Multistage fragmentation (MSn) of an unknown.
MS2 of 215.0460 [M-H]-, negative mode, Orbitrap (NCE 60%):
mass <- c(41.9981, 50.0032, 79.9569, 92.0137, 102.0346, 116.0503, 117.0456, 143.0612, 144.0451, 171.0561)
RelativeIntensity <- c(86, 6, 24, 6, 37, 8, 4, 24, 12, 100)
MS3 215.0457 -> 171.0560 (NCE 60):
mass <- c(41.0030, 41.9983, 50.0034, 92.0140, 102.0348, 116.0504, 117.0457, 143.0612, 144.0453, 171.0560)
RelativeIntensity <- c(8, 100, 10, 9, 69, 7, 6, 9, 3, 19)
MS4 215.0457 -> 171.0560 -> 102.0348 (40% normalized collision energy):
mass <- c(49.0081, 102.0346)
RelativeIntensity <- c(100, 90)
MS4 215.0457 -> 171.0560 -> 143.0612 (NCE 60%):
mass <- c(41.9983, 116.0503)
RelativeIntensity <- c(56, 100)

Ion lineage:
C11H7N2O3- -(CO2)-> C10H7N2O- -(CO)-> C9H7N2-
formula: C11H8N2O3
smiles: c1(-c2ccc(C(=O)O)c(=O)[nH]2)ccccn1
